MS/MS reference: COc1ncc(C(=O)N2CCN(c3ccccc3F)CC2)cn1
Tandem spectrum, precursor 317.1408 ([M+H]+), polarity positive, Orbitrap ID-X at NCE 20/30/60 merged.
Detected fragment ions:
137.0344	100	C6H5N2O2+
139.0500	75	C6H7N2O2+
317.1406	48	C16H18FN4O2+
96.0076	30
243.0930	30
179.0979	24	C10H12FN2+
100.0390	21
55.0177	15	C3H3O+
